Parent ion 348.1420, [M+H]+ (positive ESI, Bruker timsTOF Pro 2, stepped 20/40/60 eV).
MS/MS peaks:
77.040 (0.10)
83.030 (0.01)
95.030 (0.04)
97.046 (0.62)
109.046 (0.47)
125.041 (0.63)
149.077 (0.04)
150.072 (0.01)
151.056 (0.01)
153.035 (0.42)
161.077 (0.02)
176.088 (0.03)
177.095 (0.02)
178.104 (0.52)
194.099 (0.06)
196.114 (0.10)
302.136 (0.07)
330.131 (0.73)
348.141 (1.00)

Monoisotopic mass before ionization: 347.1333. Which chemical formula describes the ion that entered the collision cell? C19H20F2NO3+. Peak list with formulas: 330.131 C19H18F2NO2+, 302.136 C18H18F2NO+, 149.077 C10H10F+. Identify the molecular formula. C19H19F2NO3. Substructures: carboxylic acid; alcohol; tertiary amine; benzene ring; pyrrolidine; aryl fluoride. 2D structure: O=C(O)C(c1ccc(F)cc1)N1CCC(O)(Cc2ccc(F)cc2)C1. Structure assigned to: 2-(4-fluorophenyl)-2-{3-[(4-fluorophenyl)methyl]-3-hydroxypyrrolidin-1-yl}acetic acid.
